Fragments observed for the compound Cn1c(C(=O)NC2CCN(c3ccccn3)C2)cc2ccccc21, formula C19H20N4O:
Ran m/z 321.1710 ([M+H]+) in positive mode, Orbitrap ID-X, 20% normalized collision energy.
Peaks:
**tall (above 30% of base peak)** 158.0600; 321.1710
**medium (5-30%)** 147.0917; 190.0975
**short (below 5%)** 132.0808
